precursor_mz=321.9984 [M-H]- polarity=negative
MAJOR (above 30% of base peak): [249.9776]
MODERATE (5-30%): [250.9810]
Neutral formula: C11H14ClNO4S2
Major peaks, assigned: 249.9776 C8H9ClNO2S2-
In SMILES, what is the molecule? Cc1cc(S(=O)(=O)N(CCC(=O)O)C2CC2)sc1Cl
Which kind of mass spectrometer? Bruker timsTOF Pro 2
CE: 20 eV
CCS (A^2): 165.3
